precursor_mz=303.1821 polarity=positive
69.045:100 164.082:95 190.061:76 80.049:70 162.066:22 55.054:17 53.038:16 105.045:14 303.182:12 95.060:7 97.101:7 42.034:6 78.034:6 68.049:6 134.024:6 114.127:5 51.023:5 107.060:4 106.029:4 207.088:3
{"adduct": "[M+H]+", "formula": "C16H22N4O2", "groups": "amide", "smiles": "Cc1nc(Cn2cccc2C(=O)NC2CCCCCC2)no1", "instrument": "Orbitrap ID-X, MSn scans merged into one pseudo-MS2", "collision_energy": "merged NCE 20/30/40/60"}
